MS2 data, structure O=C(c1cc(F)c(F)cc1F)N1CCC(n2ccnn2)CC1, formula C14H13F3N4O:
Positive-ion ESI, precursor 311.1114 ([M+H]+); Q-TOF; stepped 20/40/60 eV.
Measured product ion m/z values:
81.014; 0.029,
131.010; 0.220 <C6H2F3+>,
159.006; 1.000 <C7H2F3O+>,
188.032; 0.033 <C8H5F3NO+>,
242.079; 0.460 <C12H11F3NO+>,
311.112; 0.056 <C14H14F3N4O+>
